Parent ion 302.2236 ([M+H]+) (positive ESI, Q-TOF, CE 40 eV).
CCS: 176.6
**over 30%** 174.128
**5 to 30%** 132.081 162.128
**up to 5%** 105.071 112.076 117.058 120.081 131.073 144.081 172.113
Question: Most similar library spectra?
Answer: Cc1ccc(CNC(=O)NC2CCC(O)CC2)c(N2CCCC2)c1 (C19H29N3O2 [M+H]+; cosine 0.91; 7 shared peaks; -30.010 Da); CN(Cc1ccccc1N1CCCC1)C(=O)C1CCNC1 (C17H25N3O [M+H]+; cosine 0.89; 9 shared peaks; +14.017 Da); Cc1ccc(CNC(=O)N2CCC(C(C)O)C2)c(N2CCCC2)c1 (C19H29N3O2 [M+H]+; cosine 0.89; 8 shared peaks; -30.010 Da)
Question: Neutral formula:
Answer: C18H27N3O
Question: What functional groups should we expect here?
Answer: aniline nitrogen; urea; benzene ring; pyrrolidine
Question: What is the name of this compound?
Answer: 3-cyclobutyl-3-methyl-1-{[4-methyl-2-(pyrrolidin-1-yl)phenyl]methyl}urea
Question: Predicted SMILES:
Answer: C1CC(N(C)C(=O)NCc2ccc(C)cc2N2CCCC2)C1
